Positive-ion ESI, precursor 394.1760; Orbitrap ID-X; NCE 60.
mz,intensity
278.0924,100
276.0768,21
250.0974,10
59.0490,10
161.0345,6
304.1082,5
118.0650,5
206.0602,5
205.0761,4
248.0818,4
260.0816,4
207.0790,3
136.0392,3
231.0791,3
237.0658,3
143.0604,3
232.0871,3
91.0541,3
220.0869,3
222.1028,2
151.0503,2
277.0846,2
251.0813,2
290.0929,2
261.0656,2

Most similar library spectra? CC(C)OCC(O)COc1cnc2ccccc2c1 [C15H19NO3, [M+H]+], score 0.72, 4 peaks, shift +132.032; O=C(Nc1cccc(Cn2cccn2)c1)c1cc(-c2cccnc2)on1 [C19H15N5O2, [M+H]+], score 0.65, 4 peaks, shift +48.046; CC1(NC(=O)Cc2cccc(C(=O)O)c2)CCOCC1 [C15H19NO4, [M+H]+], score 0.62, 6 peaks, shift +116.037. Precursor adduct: [M+H]+. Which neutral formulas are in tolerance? C22H23N3O4 (-0.3 ppm), C22H29ClFNS (-1.5 ppm), C17H23F4N3O3 (+3.0 ppm), C19H24FN3O5 (-3.2 ppm), C14H28Cl2F3N5 (+3.4 ppm); 48 CHNOPSFCl formulas within 5 ppm. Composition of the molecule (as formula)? C22H23N3O4. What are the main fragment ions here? 278.0924 C16H12N3O2+, 276.0768 C16H10N3O2+, 250.0974 C15H12N3O+. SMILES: C#Cc1cccc(Nc2ncnc3cc(OCCOC)c(OCCOC)cc23)c1. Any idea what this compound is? Erlotinib.
